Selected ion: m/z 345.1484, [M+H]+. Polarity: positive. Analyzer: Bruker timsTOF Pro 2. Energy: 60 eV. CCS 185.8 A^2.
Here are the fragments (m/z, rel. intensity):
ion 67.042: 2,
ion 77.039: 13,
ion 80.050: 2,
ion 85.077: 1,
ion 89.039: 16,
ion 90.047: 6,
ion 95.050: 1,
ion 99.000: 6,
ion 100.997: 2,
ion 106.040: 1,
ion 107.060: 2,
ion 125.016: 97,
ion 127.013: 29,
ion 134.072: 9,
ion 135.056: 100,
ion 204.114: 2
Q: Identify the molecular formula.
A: C18H21ClN4O
Q: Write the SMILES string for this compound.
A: O=C(c1n[nH]c2c1CCC2)N1CCN(Cc2ccccc2Cl)CC1
